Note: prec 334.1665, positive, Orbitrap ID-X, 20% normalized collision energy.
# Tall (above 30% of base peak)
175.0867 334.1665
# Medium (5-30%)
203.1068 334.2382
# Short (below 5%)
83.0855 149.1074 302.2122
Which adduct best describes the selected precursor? [M+H]+. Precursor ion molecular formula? C19H20N5O+. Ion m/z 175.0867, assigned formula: C10H11N2O+. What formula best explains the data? C19H19N5O. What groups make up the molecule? amide; benzene ring; pyridine; pyrrolidine; pyrazole. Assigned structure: O=C(Nc1cccc(-c2ccn[nH]2)c1)c1ccc(N2CCCC2)nc1.
